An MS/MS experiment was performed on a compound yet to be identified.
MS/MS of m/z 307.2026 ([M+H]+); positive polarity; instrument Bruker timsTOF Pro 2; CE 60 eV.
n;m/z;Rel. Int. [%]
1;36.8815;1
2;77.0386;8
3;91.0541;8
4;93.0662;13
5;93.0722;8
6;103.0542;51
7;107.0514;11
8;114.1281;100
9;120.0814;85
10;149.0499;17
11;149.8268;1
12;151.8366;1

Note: [M+H]+ assumed; M = 307.2026 - 1.0073 = 306.1953 Da.
A 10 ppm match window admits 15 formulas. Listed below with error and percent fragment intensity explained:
C14H27FN2O4 -0.5 ppm, 49%
C17H26N2O3 +3.2 ppm, 87%
C15H23FN6 -4.9 ppm, 83%
Chosen: C17H26N2O3. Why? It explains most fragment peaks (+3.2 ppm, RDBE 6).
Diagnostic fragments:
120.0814 C8H10N+, loss of C9H17NO3; phenylalanine immonium
114.1281 C7H16N+, loss of C10H11NO3
107.0514 C7H7O+, loss of C10H20N2O2
103.0542 C8H7+, loss of C9H20N2O3
93.0722 C7H9+, loss of C10H18N2O3
91.0541 C7H7+, loss of C10H20N2O3; benzyl/tropylium
77.0386 C6H5+, loss of C11H22N2O3; phenyl
Assigned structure CNC(CC(C)(C)C)C(=O)NC(Cc1ccccc1)C(=O)O; molecular formula C17H26N2O3.
